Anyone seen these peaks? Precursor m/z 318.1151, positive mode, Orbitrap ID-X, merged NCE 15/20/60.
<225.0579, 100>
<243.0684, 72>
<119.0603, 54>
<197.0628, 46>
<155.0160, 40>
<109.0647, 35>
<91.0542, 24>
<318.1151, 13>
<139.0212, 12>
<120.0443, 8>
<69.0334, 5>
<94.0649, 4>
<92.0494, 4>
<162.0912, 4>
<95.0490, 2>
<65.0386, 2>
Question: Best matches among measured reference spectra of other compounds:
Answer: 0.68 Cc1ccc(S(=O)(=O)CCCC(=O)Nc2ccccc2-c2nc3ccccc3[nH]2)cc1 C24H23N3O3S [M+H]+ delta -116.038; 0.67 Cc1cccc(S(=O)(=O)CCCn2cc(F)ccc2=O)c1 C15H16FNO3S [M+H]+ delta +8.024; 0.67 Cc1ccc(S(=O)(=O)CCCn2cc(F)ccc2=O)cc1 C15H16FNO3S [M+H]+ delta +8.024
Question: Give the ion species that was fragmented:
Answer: [M+H]+
Question: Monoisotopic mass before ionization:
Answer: 317.1086
Question: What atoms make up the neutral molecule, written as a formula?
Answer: C17H19NO3S
Question: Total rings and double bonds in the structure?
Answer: 9
Question: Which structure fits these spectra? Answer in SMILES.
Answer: Cc1ccc(S(=O)(=O)CCCC(=O)Nc2ccccc2)cc1
Question: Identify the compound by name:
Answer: N-phenyl-4-tosylbutanamide
